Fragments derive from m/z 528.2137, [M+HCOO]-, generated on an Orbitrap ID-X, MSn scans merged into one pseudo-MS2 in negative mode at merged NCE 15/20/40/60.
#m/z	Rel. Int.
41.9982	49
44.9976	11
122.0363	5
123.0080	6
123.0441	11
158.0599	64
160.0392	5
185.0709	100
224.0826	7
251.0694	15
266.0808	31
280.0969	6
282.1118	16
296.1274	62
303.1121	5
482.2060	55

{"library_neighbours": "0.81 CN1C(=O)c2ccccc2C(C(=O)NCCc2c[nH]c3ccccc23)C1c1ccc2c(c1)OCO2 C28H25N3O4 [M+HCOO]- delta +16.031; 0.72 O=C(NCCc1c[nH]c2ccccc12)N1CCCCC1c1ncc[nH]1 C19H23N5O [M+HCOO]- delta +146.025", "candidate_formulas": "C21H30F5N3O4 (-0.3 ppm), C29H29N3O4 (-0.6 ppm), C15H34F4N7O2PS (-2.8 ppm); 105 CHNOPSFCl formulas within 5 ppm", "formula": "C29H29N3O4", "diagnostic_ions": "41.9982 = cyanate", "class": "Isoquinolines and derivatives / Isoquinolones and derivatives", "smiles": "COc1ccc(C2C(C(=O)NCCc3c[nH]c4ccccc34)c3ccccc3C(=O)N2C)cc1OC"}
